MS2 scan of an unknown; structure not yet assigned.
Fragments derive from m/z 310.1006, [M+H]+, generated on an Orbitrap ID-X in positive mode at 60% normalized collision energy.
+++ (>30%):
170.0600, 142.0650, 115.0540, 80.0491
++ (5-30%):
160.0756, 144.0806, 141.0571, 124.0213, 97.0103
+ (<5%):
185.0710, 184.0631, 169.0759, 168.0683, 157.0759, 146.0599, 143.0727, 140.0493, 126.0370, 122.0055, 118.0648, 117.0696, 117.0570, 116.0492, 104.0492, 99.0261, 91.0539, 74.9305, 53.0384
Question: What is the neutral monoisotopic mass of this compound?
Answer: 309.0936
Question: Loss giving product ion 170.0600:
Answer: C6H8N2S
Question: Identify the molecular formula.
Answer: C17H15N3OS
Question: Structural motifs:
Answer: amide; benzene ring; thiophene
Question: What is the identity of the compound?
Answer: N'-[(3-methyl-2-thienyl)methylene]-4-(1H-pyrrol-1-yl)benzohydrazide
Question: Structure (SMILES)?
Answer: Cc1ccsc1C=NNC(=O)c1ccc(-n2cccc2)cc1
